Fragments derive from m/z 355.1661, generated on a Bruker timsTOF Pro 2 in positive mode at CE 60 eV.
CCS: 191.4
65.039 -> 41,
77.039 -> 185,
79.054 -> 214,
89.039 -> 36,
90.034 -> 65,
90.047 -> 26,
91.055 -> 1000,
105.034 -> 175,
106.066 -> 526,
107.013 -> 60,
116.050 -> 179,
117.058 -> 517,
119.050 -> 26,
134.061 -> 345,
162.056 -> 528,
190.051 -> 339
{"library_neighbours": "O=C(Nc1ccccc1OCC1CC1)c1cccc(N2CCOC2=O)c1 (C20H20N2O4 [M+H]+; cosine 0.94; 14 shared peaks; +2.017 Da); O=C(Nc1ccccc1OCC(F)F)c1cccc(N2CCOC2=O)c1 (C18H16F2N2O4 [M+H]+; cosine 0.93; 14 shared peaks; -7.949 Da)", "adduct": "[M+H]+", "neutral_mass": "354.1580", "formula": "C20H22N2O4", "fragments": "162.056 C9H8NO2+; 117.058 C8H7N+; 106.066 C7H8N+", "diagnostic_ions": "105.034 = benzoyl, 77.039 = phenyl", "groups": "amide, phenol, carbamate, benzene ring", "smiles": "CC(C)(C)c1ccc(O)c(NC(=O)c2cccc(N3CCOC3=O)c2)c1"}
